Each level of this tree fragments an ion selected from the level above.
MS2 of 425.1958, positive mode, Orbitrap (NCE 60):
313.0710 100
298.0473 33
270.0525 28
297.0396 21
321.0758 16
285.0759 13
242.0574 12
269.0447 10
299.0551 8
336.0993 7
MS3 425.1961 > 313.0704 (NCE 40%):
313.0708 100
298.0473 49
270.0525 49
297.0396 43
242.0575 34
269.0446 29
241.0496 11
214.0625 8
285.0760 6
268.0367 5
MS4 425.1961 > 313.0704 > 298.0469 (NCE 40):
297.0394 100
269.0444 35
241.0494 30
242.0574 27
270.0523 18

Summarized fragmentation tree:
C25H29O6+ -(C8H16)-> C17H13O6+ -(CH3)-> C16H10O6+
adduct: [M+H]+
formula: C25H28O6
np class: Shikimates and Phenylpropanoids / Xanthones
smiles: COc1cc2oc3cc(O)c(CC=C(C)C)c(O)c3c(=O)c2c(CC=C(C)C)c1OC
name: Cowaxanthone B
reported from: Garcinia cowa
